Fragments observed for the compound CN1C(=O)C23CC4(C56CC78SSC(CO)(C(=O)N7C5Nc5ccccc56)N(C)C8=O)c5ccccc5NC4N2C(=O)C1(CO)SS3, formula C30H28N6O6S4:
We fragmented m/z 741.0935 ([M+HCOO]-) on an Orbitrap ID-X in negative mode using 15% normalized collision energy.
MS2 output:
- tall: 284.0508 631.1458
- medium: 76.9523 153.0305 282.0896 348.0496 567.2027
